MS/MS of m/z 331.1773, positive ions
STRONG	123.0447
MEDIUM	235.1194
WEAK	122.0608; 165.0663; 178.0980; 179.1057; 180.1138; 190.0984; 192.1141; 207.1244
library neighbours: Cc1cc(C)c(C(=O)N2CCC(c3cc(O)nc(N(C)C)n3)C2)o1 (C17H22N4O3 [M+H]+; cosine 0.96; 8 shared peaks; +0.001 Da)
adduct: [M+H]+
neutral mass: 330.1692
candidate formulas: C17H22N4O3 (+2.5 ppm), C12H23ClN8O (+5.1 ppm), C14H28F2O4S (+7.2 ppm); 39 CHNOPSFCl formulas within 10 ppm
formula: C17H22N4O3
fragments: 235.1194 C11H15N4O2+; 192.1141 C10H14N3O+; 123.0447 C7H7O2+; 122.0608 C7H8NO+
smiles: Cc1cc(C(=O)N2CCC(c3cc(O)nc(N(C)C)n3)C2)oc1C
instrument: Bruker timsTOF Pro 2
collision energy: 40 eV
ccs: 179.8
